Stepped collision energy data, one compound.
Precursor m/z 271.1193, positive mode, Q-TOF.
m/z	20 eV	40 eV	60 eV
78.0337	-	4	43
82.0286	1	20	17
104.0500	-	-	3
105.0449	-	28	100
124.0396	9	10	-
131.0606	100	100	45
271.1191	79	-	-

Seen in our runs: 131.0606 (C8H7N2+) tops the low-energy scan, 105.0449 (C6H5N2+) tops the high-energy scan.
Ionization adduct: [M+H]+. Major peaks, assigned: 131.0606 C8H7N2+, 105.0449 C6H5N2+, 82.0286 C4H4NO+, 78.0337 C5H4N+. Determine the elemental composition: C14H14N4O2. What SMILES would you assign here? C(NC(=O)c1c(C)noc1C)c1cn2ccccc2n1.
